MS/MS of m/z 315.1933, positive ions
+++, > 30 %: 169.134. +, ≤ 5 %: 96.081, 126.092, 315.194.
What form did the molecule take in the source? [M+H]+. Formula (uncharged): C16H22N6O. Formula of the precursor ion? C16H23N6O+. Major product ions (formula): 169.134 C9H17N2O+, 126.092 C7H12NO+. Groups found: amide, tertiary amine, benzene ring, piperidine. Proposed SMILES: CCNC(=O)C1CCN(Cc2nnnn2-c2ccccc2)CC1. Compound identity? N-ethyl-1-[(1-phenyl-1H-1,2,3,4-tetrazol-5-yl)methyl]piperidine-4-carboxamide. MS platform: Bruker timsTOF Pro 2. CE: 20 eV. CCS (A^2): 179.3.
